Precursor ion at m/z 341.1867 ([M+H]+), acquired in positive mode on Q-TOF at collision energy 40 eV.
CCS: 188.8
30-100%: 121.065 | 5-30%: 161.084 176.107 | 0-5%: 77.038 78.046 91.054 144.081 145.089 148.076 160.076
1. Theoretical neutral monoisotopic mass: 340.1787
2. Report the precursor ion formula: C20H25N2O3+
3. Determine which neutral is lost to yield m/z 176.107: C9H11NO2
4. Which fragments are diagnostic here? 121.065 = methoxybenzyl, 91.054 = benzyl/tropylium, 77.038 = phenyl
5. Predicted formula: C20H24N2O3
6. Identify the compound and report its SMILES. COc1ccc(CNC(=O)CNc2c(OC)ccc3c2CCC3)cc1
7. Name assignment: 2-[(5-methoxy-2,3-dihydro-1H-inden-4-yl)amino]-N-[(4-methoxyphenyl)methyl]acetamide
